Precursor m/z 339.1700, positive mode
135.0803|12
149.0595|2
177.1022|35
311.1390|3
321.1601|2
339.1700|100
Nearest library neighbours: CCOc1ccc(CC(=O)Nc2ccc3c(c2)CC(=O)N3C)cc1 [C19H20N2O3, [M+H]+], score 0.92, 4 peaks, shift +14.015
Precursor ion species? [M+H]+
Formula: C20H22N2O3
Loss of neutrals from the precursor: C2H4 (ethylene) to 311.1390
Best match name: 2-(4-ethoxyphenyl)-N-[3-(2-oxopyrrolidin-1-yl)phenyl]acetamide
What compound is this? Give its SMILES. CCOc1ccc(CC(=O)Nc2cccc(N3CCCC3=O)c2)cc1
MS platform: Orbitrap ID-X
CE: 20% (normalized)
